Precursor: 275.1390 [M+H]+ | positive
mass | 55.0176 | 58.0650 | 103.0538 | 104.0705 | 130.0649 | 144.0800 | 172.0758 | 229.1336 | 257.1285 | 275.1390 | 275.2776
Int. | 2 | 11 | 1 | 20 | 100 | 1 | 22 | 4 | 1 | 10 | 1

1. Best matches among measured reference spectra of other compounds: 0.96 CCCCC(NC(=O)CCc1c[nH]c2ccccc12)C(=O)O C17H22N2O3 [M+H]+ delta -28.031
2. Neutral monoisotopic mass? 274.1317
3. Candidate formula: C15H18N2O3
4. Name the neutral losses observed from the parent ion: CH2O2 (formic acid (or H2O + CO)) to 229.1336
5. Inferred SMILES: CCC(NC(=O)CCc1c[nH]c2ccccc12)C(=O)O
6. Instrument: Orbitrap ID-X
7. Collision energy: stepped or merged NCE 15/20/60
